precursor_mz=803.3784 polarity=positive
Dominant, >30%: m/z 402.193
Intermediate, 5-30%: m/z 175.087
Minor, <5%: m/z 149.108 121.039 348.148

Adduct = [2M+H]+
Formula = C23H23N5O2
Fragments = 402.193 C23H24N5O2+; 175.087 C10H11N2O+
Rdbe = 15
Smiles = O=C(NCc1cccc(NC(=O)c2ccncc2)c1)c1ccc(NCC2CC2)nc1
Instrument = Bruker timsTOF Pro 2
Collision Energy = 40 eV
Ccs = 285.9
